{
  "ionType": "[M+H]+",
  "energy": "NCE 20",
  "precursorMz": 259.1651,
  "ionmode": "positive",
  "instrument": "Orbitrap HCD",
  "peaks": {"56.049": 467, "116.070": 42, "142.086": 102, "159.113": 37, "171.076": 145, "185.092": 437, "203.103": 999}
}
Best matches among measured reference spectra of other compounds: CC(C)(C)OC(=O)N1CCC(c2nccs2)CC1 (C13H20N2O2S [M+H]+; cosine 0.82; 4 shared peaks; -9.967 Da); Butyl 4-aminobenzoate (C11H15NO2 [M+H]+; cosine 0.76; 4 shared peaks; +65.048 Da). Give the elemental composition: C12H22N2O4. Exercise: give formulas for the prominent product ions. 203.103 C8H15N2O4+, 185.092 C8H13N2O3+, 56.049 C3H6N+. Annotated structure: COC(=O)C1CN(C(=O)OC(C)(C)C)CCC1N.
